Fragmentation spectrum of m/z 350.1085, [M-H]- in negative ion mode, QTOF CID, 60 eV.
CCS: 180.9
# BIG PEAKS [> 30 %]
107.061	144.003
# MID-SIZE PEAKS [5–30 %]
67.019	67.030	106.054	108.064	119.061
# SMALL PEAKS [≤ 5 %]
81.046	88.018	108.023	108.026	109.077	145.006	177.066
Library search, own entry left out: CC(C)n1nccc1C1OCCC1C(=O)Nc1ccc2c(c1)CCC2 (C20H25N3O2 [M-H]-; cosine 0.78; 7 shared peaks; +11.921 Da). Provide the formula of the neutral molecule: C17H19ClFN3O2. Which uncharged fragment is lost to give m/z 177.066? C8H9ClFN. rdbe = 9. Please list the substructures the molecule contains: amide, benzene ring, pyrazole, aryl fluoride, aryl chloride. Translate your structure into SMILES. CC(C)n1nccc1C1OCCC1C(=O)Nc1ccc(F)c(Cl)c1. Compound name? (2S,3S)-N-(3-chloro-4-fluorophenyl)-2-[1-(propan-2-yl)-1H-pyrazol-5-yl]oxolane-3-carboxamide.
